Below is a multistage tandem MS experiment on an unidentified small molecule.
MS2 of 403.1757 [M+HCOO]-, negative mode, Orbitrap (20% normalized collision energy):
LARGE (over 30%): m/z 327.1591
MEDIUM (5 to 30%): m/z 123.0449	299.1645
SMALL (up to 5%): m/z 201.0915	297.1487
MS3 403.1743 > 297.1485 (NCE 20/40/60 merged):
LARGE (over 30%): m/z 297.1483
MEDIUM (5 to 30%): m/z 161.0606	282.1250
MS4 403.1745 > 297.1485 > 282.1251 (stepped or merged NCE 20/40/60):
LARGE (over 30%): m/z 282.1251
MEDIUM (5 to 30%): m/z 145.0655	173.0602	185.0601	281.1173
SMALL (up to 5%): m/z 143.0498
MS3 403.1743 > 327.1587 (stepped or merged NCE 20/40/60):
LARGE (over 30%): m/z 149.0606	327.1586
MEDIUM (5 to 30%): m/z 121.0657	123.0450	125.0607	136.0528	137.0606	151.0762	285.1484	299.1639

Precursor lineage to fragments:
C22H27O7- -(C3H6O4)-> C19H21O3- -(CH3)-> C18H18O3-
C22H27O7- -(C2H4O3)-> C20H23O4-
What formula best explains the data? C21H26O5. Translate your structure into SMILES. CC12C=CC(=O)C=C1CCC1C2C(=O)CC2(C)C1CCC2(O)C(=O)CO. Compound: prednisone.
